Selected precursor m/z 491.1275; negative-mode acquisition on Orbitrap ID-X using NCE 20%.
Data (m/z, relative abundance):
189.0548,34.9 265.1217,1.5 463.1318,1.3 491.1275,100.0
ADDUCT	[M-H]-
FORMULA	C26H24N2O6S
SMILES	COC(=O)c1sc(N2C(=O)C(=O)C(=C(O)c3ccc(OC)c(C)c3)C2c2ccc(C)cc2)nc1C
